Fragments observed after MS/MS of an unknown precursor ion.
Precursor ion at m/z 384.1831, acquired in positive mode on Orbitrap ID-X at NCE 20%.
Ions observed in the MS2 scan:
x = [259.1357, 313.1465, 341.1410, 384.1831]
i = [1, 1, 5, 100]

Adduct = [M+H]+
Precursor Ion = C20H23FN5O2+
Fragments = 341.1410 C18H18FN4O2+
Formula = C20H22FN5O2
Smiles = n1cnc(-c2ccccc2)c(F)c1N1CCN(C(=O)C2CC(=O)N(C)C2)CC1
